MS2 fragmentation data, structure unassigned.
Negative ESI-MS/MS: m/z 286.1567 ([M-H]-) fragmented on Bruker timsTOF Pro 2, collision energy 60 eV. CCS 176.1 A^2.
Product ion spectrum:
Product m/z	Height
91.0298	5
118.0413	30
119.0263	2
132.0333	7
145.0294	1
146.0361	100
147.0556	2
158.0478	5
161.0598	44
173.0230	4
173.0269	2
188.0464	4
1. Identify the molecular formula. C16H21N3O2
2. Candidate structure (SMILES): Cn1c(=O)[nH]c2ccc(NC(=O)CCC3CCCC3)cc21
